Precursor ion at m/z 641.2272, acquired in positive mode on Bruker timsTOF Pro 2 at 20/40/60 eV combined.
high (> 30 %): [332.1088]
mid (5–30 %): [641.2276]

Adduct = [2M+Na]+
Neutral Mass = 309.1188
Formula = C13H18F3NO4
Rdbe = 4
